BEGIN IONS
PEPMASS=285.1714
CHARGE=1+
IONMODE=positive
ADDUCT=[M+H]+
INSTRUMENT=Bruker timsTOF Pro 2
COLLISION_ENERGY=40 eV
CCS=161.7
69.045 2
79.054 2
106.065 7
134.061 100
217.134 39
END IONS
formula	C16H20N4O
smiles	NC(=O)c1cccc(CN2CCCCC2c2ncc[nH]2)c1
